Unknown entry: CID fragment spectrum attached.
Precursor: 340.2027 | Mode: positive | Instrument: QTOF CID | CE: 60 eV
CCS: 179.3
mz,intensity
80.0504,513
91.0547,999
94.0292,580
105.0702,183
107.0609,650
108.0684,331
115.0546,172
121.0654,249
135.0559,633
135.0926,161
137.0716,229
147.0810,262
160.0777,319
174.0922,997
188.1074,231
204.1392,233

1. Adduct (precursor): [M+H]+
2. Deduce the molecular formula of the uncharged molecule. C20H25N3O2
3. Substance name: 5-[2-(2-methoxyphenyl)-5-methylpiperidine-1-carbonyl]-2,4-dimethylpyrimidine
4. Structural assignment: Cc1nc(C)ncc1C(=O)N1CC(C)CCC1c1ccccc1OC
